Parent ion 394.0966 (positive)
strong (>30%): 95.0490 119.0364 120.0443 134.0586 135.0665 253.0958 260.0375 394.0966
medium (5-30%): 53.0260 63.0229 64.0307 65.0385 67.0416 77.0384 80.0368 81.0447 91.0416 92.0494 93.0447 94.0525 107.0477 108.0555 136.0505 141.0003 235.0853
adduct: [M+H]+
neutral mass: 393.0896
candidate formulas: C10H19Cl2F2N7O3 (-0.3 ppm), C19H15N5O3S (-0.6 ppm), C12H20F4N3O3PS (-1.5 ppm), C14H18F2N3O6P (-2.0 ppm), C9H16ClF4N9S (+4.9 ppm); 80 CHNOPSFCl formulas within 5 ppm
formula: C19H15N5O3S
fragments: 260.0375 C13H10NO3S+, 135.0665 C6H7N4+, 134.0586 C6H6N4+
smiles: O=C(Nc1nc2ccncc2[nH]1)c1ccc(NS(=O)(=O)c2ccccc2)cc1
instrument: Orbitrap ID-X, MSn scans merged into one pseudo-MS2
collision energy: NCE 20/40/45/60 merged
